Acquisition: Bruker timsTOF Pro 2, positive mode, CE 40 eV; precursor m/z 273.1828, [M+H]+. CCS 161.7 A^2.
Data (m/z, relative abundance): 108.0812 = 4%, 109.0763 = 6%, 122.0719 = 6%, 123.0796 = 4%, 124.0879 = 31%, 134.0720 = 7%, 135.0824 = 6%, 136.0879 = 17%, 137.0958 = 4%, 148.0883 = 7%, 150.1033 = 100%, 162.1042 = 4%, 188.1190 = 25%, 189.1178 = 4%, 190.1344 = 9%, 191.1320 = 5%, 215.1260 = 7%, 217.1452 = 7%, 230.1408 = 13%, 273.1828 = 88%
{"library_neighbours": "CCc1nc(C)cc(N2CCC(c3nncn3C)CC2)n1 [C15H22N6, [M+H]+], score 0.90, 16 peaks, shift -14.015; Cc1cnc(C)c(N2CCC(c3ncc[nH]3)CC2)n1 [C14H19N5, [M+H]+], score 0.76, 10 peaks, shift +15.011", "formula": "C14H20N6", "groups": "piperidine, pyrimidine", "smiles": "Cc1cc(N2CCC(c3nncn3C)CC2)nc(C)n1"}
